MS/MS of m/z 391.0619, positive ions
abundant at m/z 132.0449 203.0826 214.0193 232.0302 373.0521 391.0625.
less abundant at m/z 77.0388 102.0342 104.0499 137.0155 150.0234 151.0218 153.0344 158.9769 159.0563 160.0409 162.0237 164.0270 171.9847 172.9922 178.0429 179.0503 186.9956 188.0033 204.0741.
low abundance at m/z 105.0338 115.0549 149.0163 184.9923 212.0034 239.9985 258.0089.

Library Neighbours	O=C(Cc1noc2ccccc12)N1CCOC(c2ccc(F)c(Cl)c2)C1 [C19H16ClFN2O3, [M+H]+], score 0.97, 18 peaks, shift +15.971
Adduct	[M+H]+
Formula	C19H16Cl2N2O3
Diagnostic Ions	77.0388 = phenyl
Smiles	c1(Cl)ccc(C2CN(C(=O)Cc3noc4ccccc34)CCO2)cc1Cl
Name	2-(1,2-benzoxazol-3-yl)-1-[2-(3,4-dichlorophenyl)morpholin-4-yl]ethan-1-one
Instrument	Bruker timsTOF Pro 2
Collision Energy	stepped 20/40/60 eV
Ccs	190.1
